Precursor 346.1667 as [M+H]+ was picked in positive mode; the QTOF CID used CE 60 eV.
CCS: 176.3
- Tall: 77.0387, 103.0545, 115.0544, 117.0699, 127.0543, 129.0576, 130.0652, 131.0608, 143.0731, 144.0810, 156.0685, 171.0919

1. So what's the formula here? C20H19N5O
2. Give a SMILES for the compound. CC(NC(=O)CNc1ccc(C#N)cc1)c1cccc(-n2cccn2)c1
